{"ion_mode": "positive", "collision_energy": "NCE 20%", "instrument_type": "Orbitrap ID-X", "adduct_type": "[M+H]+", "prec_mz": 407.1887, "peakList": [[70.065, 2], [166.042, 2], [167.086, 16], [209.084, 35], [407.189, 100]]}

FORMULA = C25H27ClN2O
SMILES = OC(CN1CCN(c2cccc(Cl)c2)CC1)C(c1ccccc1)c1ccccc1
